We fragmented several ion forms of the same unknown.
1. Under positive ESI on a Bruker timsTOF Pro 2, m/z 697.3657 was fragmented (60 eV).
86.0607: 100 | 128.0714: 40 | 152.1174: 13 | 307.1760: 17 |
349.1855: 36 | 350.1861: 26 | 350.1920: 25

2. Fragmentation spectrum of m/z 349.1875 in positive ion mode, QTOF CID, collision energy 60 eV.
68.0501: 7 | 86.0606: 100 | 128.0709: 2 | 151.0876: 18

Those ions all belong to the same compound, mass 348.1792 from 697.3657 as [2M+H]+; 348.1802 from 349.1875 as [M+H]+.
Q: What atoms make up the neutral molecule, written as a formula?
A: C17H24N4O4
Q: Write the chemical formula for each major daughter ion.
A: from the [2M+H]+ precursor, 307.1760 C15H23N4O3+, 152.1174 C8H14N3+, 128.0714 C6H10NO2+, 86.0607 C4H8NO+
Q: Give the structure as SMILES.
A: COc1ccnc(N2CCN(C(=O)C3CC(O)CN3C(C)=O)CC2)c1
